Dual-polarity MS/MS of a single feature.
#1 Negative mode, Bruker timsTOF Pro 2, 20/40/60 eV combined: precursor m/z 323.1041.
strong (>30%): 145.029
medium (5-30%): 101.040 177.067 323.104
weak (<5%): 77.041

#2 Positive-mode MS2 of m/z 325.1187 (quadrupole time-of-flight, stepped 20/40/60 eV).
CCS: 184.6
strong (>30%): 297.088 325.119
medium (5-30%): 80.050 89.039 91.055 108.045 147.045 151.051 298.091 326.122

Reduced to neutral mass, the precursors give 324.1114 from 323.1041 as [M-H]-; 324.1114 from 325.1187 as [M+H]+.
Provide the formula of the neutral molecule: C18H16N2O4
Major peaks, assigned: from the [M-H]- precursor, 177.067 C9H9N2O2-; 145.029 C9H5O2-; 101.040 C8H5-
Deduced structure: CCOc1cc(CNC(=O)c2cc(=O)c3ccccc3o2)ccn1
